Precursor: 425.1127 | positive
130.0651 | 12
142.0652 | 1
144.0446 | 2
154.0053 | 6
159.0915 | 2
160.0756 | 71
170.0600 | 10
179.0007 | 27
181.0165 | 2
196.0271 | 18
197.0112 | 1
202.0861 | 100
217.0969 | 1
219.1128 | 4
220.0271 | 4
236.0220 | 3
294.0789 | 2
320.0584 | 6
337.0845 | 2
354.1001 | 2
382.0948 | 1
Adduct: [M+H]+
Candidate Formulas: C28H21ClS (+0.4 ppm), C20H17ClN6O3 (+0.8 ppm), C13H28O11S2 (-4.4 ppm); 128 CHNOPSFCl formulas within 5 ppm
Formula: C20H17ClN6O3
Precursor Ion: C20H18ClN6O3+
Fragments: 202.0861 C12H12NO2+; 170.0600 C11H8NO+; 160.0756 C10H10NO+; 154.0053 C7H5ClNO+; 130.0651 C9H8N+
Diagnostic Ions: 130.0651 = indolylmethyl (quinolinium)
Smiles: COC(=O)C(Cc1c[nH]c2ccccc12)NC(=O)c1ccc(Cl)cc1-n1cnnn1
Instrument: Orbitrap ID-X
Collision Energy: NCE 20%
